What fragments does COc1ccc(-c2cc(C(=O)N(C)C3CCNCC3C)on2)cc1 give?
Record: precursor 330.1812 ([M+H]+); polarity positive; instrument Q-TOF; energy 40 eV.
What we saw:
68.0502 (2.1)
69.0702 (33.4)
70.0656 (7.2)
81.0700 (4.8)
98.0968 (100.0)
146.0606 (10.3)
174.0562 (19.1)
